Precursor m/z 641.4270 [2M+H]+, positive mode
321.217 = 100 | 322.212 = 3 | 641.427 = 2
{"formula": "C18H28N2O3", "fragments": "321.217 C18H29N2O3+", "instrument": "Bruker timsTOF Pro 2", "collision_energy": "20 eV", "ccs": "261.4"}
